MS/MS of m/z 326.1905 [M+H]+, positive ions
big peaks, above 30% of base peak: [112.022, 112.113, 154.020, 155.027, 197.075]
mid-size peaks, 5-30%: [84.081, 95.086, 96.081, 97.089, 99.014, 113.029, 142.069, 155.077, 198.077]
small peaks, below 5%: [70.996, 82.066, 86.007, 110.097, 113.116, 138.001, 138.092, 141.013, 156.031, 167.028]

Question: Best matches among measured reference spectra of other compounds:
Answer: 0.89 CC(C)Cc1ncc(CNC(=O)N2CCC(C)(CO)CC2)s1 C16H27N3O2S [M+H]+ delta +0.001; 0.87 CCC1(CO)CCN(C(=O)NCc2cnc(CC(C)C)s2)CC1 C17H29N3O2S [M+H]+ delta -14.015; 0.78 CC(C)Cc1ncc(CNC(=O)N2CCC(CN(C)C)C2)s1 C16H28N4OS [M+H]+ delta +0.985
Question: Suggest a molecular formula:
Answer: C16H27N3O2S
Question: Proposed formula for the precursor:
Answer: C16H28N3O2S+
Question: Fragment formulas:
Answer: 197.075 C9H13N2OS+, 154.020 C6H6N2OS+, 112.022 C5H6NS+
Question: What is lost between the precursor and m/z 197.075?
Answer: C7H15NO
Question: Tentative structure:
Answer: CC(C)Cc1ncc(CNC(=O)N2CCCC2C(C)(C)O)s1
Question: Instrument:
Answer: Bruker timsTOF Pro 2
Question: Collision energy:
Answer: 60 eV
Question: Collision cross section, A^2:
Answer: 182.2
